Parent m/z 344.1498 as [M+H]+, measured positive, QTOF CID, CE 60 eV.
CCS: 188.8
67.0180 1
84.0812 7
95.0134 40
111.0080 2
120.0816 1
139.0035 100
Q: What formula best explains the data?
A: C19H21NO5
Q: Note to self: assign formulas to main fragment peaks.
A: 139.0035 C6H3O4+; 95.0134 C5H3O2+; 84.0812 C5H10N+
Q: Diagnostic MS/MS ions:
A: 84.0812 = tetrahydropyridinium (piperidine type)
Q: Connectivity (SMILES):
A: Cc1ccc(C)c(OC2CCN(C(=O)c3ccc(C(=O)O)o3)CC2)c1
